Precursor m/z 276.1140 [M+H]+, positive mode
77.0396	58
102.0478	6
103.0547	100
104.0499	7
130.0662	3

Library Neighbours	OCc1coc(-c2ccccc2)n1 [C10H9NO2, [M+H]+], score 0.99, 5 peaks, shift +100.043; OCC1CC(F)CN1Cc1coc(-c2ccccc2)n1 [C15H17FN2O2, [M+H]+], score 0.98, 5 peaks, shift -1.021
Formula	C17H13N3O
Groups	aniline nitrogen; nitrile; benzene ring
Smiles	N#Cc1ccccc1NCc1coc(-c2ccccc2)n1
Instrument	Bruker timsTOF Pro 2
Collision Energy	60 eV
Ccs	160.6
